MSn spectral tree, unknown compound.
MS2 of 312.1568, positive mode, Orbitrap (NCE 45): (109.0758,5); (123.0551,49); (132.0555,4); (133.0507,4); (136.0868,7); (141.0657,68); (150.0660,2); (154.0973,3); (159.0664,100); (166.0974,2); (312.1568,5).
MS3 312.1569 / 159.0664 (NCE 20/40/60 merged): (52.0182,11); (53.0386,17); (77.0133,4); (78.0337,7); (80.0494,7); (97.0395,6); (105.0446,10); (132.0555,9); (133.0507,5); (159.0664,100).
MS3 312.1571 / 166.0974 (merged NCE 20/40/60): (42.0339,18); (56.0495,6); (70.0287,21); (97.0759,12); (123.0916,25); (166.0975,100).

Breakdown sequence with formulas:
C15H18N7O+, minus C7H11N3O gives C8H7N4+
C15H18N7O+, minus C7H6N4 gives C8H12N3O+
ADDUCT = [M+H]+
FORMULA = C15H17N7O
SMILES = Cc1cc(C(=O)N(C)C2CN(c3nccnc3C#N)C2)nn1C
